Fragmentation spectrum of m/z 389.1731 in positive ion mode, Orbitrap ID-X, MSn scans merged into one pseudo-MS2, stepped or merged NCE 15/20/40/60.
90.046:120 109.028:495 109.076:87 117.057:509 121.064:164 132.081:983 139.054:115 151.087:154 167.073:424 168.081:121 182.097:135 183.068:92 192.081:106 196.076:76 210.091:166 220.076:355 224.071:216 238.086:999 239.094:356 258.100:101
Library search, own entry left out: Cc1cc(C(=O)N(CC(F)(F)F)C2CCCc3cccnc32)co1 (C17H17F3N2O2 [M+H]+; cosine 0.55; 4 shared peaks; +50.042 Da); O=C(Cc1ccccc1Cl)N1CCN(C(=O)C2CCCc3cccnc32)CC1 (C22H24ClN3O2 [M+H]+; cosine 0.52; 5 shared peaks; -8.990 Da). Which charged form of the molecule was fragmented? [M]+. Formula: C23H23N3O3. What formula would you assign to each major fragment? 238.086 C15H12NO2+; 167.073 C12H9N+; 132.081 C9H10N+; 117.057 C8H7N+; 109.028 C6H5O2+. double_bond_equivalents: 14. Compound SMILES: CC(=O)Nc1ccc(NC(=O)c2ccoc2CN2c3ccccc3CC2C)cc1.
